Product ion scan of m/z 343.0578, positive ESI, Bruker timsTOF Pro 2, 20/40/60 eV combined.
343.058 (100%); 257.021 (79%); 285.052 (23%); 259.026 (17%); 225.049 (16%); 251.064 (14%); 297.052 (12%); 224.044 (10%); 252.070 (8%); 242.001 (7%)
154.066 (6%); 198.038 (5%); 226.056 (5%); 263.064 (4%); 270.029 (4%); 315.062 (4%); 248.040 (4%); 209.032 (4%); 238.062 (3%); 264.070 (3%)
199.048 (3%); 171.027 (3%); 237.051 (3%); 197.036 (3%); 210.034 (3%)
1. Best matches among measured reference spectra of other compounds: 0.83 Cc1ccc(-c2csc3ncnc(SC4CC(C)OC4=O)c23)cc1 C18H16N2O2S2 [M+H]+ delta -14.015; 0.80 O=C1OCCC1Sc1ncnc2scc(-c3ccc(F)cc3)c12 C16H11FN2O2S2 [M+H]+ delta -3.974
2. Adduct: [M+H]+
3. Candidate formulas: C8H16FN6O2PS2 (+2.2 ppm), C17H14N2O2S2 (+2.5 ppm), C16H10F4O4 (-2.9 ppm), C10H14F3N4O2PS (-6.4 ppm), C12H14F3O6P (+7.4 ppm); 130 CHNOPSFCl formulas within 10 ppm
4. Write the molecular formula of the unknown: C17H14N2O2S2
5. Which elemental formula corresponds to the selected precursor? C17H15N2O2S2+
6. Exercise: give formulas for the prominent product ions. 315.062 C16H15N2OS2+, 297.052 C16H13N2S2+, 285.052 C15H13N2S2+, 270.029 C14H10N2S2+, 257.021 C13H9N2S2+, 226.056 C13H10N2S+, 225.049 C13H9N2S+
7. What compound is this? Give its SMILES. Cc1ccc(-c2csc3ncnc(SC4CCOC4=O)c23)cc1
